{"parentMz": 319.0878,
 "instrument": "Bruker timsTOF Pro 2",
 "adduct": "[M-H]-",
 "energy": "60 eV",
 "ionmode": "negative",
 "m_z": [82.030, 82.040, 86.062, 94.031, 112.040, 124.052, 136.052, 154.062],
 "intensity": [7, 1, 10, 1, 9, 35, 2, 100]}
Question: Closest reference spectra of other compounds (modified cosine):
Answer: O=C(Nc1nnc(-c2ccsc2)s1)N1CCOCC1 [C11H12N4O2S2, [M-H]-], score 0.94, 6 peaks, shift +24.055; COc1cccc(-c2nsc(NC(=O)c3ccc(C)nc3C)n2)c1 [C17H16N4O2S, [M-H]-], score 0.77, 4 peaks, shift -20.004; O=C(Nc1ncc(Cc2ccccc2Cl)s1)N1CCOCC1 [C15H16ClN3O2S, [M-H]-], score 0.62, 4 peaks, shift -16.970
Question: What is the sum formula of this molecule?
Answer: C14H16N4O3S
Question: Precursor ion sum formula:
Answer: C14H15N4O3S-
Question: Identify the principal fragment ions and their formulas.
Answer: 112.040 C5H6NO2-, 86.062 C4H8NO-, 82.030 C4H4NO-
Question: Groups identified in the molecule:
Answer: methoxy; urea; benzene ring; morpholine
Question: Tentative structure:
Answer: COc1cccc(-c2nsc(NC(=O)N3CCOCC3)n2)c1
